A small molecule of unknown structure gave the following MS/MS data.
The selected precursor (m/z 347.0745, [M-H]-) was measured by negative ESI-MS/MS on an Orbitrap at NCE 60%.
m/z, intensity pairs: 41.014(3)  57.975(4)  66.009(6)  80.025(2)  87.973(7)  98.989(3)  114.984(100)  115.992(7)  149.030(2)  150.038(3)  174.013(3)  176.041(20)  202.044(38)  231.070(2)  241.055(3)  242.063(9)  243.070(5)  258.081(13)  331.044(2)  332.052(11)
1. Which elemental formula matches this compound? C14H16N6OS2
2. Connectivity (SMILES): C[S+]([O-])c1nncn1Cc1nc(N)c2c3c(sc2n1)CCCC3
